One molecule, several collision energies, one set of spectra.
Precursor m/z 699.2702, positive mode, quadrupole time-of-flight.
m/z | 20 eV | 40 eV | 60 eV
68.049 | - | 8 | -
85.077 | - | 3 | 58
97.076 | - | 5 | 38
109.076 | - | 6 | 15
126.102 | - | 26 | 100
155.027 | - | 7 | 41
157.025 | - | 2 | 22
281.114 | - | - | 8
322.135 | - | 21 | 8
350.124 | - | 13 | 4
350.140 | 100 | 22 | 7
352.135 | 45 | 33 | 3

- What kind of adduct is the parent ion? [2M+H]+
- Which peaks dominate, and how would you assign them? 155.027 C8H8ClO+; 109.076 C6H9N2+; 97.076 C5H9N2+; 85.077 C4H9N2+
- Empirical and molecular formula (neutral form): C16H20ClN5O2
- Can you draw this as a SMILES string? COc1ccc(CCC(=O)N2CC(N)C(n3ccnn3)C2)cc1Cl
